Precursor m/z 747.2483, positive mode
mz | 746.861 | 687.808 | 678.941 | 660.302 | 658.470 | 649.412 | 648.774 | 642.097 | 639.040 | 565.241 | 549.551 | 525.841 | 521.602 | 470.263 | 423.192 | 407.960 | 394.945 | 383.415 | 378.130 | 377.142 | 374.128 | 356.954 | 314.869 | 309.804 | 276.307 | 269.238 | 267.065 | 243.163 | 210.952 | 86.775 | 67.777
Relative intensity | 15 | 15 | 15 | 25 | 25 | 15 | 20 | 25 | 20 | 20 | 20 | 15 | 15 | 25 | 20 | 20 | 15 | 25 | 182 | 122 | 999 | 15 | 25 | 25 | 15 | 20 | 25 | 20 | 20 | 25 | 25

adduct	[2M+H]+
formula	C17H19N5O3S
precursor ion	C34H39N10O6S2+
instrument	Bruker timsTOF Pro 2
collision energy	20/40/60 eV combined
ccs	220.7
